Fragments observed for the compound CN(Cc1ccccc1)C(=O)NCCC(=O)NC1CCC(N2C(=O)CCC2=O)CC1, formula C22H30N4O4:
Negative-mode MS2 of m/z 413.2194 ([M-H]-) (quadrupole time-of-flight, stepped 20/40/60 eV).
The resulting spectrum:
strong (>30%): 98.025 [C4H4NO2-] 292.131 [C14H18N3O4-] 413.220 [C22H29N4O4-]
medium (5-30%): 167.119 [C9H15N2O-] 237.125 [C12H17N2O3-]
weak (<5%): 97.040 [C4H5N2O-] 195.113 [C10H15N2O2-] 195.117
